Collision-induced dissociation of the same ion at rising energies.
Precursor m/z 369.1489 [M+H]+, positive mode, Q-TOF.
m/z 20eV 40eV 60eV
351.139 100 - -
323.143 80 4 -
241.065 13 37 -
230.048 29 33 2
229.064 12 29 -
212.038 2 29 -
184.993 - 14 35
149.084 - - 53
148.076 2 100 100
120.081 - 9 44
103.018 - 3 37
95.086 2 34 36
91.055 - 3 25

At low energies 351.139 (C17H23N2O4S+) dominates the spectrum; 148.076 (C9H10NO+) does so at high energies.
Question: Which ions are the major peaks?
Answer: 351.139 C17H23N2O4S+, 323.143 C16H23N2O3S+, 241.065 C10H13N2O3S+, 229.064 C9H13N2O3S+, 212.038 C9H10NO3S+, 149.084 C9H11NO+, 148.076 C9H10NO+, 120.081 C8H10N+
Question: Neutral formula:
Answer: C17H24N2O5S
Question: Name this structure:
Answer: (1r,4r)-4-{[3-(dimethylcarbamoyl)benzenesulfonamido]methyl}cyclohexane-1-carboxylic acid
Question: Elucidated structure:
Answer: c1ccc(S(=O)(=O)NCC2CCC(C(=O)O)CC2)cc1C(=O)N(C)C
